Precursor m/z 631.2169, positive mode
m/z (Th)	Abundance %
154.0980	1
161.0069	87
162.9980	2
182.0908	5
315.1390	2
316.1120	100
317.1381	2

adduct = [2M+H]+
formula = C16H17N3O2S
rdbe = 10
groups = amide, urea, benzene ring, piperidine, thiophene
smiles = C12CCN(C(=O)c3csc4ccccc34)CC1NC(=O)N2C
instrument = Bruker timsTOF Pro 2
collision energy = 40 eV
ccs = 243.6
